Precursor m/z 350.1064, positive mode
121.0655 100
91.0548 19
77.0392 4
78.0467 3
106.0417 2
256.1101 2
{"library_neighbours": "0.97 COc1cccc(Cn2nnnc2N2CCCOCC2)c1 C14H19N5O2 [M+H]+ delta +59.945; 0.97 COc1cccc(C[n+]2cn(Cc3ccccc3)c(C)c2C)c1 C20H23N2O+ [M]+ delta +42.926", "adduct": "[M+H]+", "formula": "C17H19NO5S", "precursor_ion": "C17H20NO5S+", "smiles": "COc1cccc(CN(C)S(=O)(=O)c2ccc3c(c2)OCCO3)c1", "instrument": "Bruker timsTOF Pro 2", "collision_energy": "stepped 20/40/60 eV", "ccs": "178.1"}
